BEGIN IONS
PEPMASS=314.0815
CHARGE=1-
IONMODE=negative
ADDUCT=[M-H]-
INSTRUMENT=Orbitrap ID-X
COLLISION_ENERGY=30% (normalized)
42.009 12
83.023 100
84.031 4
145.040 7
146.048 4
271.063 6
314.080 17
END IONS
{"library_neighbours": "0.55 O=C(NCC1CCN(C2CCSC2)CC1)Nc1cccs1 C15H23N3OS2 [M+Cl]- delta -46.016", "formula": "C15H14ClN5O", "groups": "benzene ring, aryl chloride", "smiles": "Clc1ccc(COc2ccc(CNc3nn[nH]n3)cc2)cc1"}
